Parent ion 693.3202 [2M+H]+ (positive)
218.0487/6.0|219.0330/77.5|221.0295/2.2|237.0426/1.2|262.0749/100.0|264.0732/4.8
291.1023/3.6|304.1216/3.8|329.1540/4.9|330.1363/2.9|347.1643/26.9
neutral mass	346.1560
formula	C18H23ClN4O
fragments	304.1216 C16H19ClN3O+; 262.0749 C13H13ClN3O+; 218.0487 C11H9ClN3+
name	(3S)-1-[1-(2-chlorophenyl)-4-methyl-1H-pyrazole-3-carbonyl]-3-(propan-2-yl)piperazine
smiles	Cc1cn(-c2ccccc2Cl)nc1C(=O)N1CCNC(C(C)C)C1
instrument	Bruker timsTOF Pro 2
collision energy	60 eV
ccs	263.6
